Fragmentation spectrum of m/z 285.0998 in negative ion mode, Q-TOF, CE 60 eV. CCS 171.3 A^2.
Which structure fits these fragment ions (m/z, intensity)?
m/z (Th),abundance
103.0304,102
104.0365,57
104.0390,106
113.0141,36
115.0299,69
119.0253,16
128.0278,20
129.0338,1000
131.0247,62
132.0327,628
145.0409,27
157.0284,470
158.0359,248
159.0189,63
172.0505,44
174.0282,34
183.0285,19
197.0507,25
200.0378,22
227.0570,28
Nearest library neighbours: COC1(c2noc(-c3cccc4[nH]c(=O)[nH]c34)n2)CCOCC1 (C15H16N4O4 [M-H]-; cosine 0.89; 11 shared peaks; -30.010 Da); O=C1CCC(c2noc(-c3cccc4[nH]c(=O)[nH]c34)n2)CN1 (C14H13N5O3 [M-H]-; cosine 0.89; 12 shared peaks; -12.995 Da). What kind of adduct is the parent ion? [M-H]-. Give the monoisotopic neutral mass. 286.1066. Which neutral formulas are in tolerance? C14H14N4O3 (+1.7 ppm), C11H18ClF3N2O (+3.8 ppm), C13H18O7 (+6.4 ppm), C14H14F4N2 (-7.8 ppm); 31 CHNOPSFCl formulas within 10 ppm. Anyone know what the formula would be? C14H14N4O3. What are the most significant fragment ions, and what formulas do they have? 132.0327 C7H4N2O-, 131.0247 C7H3N2O-, 115.0299 C7H3N2-, 113.0141 C7HN2-, 104.0390 C6H4N2-, 103.0304 C6H3N2-. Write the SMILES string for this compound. O=c1[nH]c2cccc(-c3nc(C4CCCOC4)no3)c2[nH]1.
